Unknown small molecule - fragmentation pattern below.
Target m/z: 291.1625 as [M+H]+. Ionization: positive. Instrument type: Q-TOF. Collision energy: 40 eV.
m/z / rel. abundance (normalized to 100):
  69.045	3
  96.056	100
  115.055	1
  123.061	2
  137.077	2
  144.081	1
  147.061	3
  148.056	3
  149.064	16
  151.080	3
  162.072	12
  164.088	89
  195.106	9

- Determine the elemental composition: C15H19FN4O
- Tentative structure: Cc1cc(C2CN(Cc3cnn(C)n3)CCO2)ccc1F
- Compound: 2-(4-fluoro-3-methylphenyl)-4-[(2-methyl-2H-1,2,3-triazol-4-yl)methyl]morpholine
